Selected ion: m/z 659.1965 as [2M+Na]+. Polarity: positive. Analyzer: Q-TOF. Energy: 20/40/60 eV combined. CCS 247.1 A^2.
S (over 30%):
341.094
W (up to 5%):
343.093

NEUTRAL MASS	318.1038
PRECURSOR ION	C32H36N4NaO6S2+
FORMULA	C16H18N2O3S
RDBE	9
GROUPS	amide; lactam; thioether; benzene ring
SMILES	O=C1CC(NC(=O)C2CSc3ccccc3O2)CN1C1CC1
